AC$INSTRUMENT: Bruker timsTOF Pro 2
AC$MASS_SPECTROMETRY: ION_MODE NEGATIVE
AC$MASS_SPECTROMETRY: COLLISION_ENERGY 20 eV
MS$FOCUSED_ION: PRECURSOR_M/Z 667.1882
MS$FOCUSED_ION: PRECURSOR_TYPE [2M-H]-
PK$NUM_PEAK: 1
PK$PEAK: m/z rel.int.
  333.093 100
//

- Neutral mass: 334.0987
- Give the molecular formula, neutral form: C16H18N2O4S
- Note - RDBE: 9
